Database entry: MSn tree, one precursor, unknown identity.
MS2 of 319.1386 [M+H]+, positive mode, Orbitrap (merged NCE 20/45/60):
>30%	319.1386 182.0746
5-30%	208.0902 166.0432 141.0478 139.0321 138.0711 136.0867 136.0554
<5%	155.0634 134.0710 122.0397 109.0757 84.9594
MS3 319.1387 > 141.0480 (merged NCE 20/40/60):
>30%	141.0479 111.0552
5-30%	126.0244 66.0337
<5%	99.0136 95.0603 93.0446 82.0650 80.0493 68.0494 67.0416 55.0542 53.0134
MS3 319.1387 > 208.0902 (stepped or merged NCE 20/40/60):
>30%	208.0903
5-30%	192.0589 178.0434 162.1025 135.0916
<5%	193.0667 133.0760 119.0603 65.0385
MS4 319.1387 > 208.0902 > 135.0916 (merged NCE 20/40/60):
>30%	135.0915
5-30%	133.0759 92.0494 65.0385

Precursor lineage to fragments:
C16H20FN4S+ -(C10H11FN2)-> C6H9N2S+
C16H20FN4S+ -(C6H6FN)-> C10H14N3S+
FORMULA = C16H19FN4S
SMILES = c1(SC)ncc(C)c(N2CCN(c3ccc(F)cc3)CC2)n1
